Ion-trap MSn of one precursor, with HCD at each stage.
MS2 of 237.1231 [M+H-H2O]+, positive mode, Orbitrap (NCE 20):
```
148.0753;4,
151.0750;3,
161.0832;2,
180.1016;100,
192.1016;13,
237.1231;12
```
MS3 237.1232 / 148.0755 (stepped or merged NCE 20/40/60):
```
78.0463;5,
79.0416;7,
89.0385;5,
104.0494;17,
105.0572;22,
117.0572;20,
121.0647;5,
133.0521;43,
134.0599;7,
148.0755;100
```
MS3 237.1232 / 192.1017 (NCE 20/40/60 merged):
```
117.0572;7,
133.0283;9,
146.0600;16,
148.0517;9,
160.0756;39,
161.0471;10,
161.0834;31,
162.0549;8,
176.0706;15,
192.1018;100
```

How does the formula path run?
C12H17N2O3+, minus C3H7NO2 gives C9H10NO+
C12H17N2O3+, minus CH3NO gives C11H14NO2+
Formula: C12H18N2O4
Class: Methoxybenzenes
Smiles: COc1ccc(OC)c(C(O)CNC(=O)CN)c1
Name: midodrine
